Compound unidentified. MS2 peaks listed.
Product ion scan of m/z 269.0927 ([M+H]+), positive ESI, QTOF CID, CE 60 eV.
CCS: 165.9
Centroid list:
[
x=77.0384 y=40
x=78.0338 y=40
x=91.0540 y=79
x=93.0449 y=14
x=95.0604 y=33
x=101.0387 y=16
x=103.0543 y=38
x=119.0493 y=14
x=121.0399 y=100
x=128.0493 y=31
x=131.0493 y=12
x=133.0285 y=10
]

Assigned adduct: [M+H]+. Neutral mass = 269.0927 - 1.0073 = 268.0854 Da.
Considering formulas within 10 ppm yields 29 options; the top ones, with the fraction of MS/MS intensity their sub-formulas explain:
C12H13FN2O4 -1.9 ppm, 100%
C15H12N2O3 +2.4 ppm, 100%
C9H13N6O2P +6.2 ppm, 100%
C8H9FN8O2 +8.1 ppm, 100%
Parsimony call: C15H12N2O3 (+2.4 ppm, RDBE 11) beats C12H13FN2O4, which covers the fragments equally but needs more heteroatom kinds.
So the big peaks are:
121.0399 C6H5N2O+, loss of C9H8O2
103.0543 C8H7+, loss of C7H6N2O3
91.0540 C7H7+, loss of C8H6N2O3; benzyl/tropylium
78.0338 C5H4N+, loss of C10H9NO3
77.0384 C6H5+, loss of C9H8N2O3; phenyl
Answer: C15H12N2O3, c1ccc(NC(=O)C2Cc3ccccc3C(=O)O2)cn1
